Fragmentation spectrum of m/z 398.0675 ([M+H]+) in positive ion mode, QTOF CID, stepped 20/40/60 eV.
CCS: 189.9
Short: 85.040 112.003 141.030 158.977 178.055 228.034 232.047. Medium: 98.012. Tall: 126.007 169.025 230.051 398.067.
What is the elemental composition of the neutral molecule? C17H17Cl2N3O4. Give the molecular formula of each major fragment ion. 230.051 C11H14Cl2N+, 169.025 C6H5N2O4+, 112.003 C4H2NO3+. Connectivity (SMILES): COc1c(C(=O)N2CCC(c3c(Cl)cccc3Cl)CC2)[nH]c(=O)[nH]c1=O. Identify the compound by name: 6-[4-(2,6-dichlorophenyl)piperidine-1-carbonyl]-5-methoxy-1,2,3,4-tetrahydropyrimidine-2,4-dione.
